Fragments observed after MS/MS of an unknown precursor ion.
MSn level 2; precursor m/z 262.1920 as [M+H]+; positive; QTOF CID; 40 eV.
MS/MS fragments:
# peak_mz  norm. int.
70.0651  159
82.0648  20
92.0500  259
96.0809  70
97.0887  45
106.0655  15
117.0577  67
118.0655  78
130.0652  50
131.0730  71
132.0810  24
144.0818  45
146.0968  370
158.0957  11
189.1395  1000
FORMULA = C15H23N3O
SMILES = CN(C)C(=O)CN1CCC(Cc2cccnc2)CC1
